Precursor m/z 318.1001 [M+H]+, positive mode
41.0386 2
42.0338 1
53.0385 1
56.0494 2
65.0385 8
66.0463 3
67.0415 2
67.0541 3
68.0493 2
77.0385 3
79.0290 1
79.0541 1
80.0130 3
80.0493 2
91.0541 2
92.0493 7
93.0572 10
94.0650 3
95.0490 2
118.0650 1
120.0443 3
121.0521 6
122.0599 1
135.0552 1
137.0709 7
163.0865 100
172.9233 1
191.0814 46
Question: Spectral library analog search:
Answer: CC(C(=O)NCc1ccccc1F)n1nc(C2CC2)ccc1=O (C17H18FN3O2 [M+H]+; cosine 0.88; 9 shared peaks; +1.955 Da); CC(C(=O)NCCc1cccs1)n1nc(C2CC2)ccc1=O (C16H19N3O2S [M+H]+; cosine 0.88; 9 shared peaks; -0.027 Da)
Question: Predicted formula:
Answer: C16H16ClN3O2
Question: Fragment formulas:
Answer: 191.0814 C10H11N2O2+; 163.0865 C9H11N2O+; 93.0572 C6H7N+
Question: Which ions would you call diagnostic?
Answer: 77.0385 = phenyl
Question: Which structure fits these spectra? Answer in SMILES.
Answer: CC(C(=O)Nc1ccccc1Cl)n1nc(C2CC2)ccc1=O
Question: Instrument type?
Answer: Orbitrap ID-X, MSn scans merged into one pseudo-MS2
Question: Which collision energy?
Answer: merged NCE 15/20/40/60
